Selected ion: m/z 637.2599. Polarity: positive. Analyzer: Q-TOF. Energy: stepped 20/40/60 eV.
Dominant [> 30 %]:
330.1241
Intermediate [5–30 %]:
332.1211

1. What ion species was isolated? [2M+Na]+
2. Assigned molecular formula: C15H21N3O2S
